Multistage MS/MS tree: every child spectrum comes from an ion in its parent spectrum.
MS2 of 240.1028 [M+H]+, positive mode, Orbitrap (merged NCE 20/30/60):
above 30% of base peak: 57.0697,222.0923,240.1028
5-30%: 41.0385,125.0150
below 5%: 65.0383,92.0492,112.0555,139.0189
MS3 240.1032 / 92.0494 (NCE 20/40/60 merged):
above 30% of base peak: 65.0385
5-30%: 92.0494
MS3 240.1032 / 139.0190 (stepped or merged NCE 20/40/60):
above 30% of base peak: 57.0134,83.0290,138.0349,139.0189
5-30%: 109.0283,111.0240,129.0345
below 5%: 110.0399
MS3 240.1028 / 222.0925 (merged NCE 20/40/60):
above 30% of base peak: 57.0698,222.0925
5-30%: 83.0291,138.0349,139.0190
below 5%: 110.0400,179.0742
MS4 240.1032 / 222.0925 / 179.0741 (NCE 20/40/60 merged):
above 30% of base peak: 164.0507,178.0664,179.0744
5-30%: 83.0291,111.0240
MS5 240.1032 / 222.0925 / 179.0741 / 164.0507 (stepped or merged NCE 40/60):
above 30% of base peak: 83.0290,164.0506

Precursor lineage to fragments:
C12H15FNO3+, minus C6H9FO3 gives C6H6N+
C12H15FNO3+, minus C5H11NO gives C7H4FO2+
C12H15FNO3+, minus H2O gives C12H13FNO2+, minus C2H3O gives C10H10FNO+, minus CH3 gives C9H7FNO+
1. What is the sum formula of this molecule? C12H14FNO3
2. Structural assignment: CC(C)(C)C(=O)Nc1ccc(F)c(C(=O)O)c1
3. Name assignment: 5-(2,2-dimethylpropanamido)-2-fluorobenzoic acid
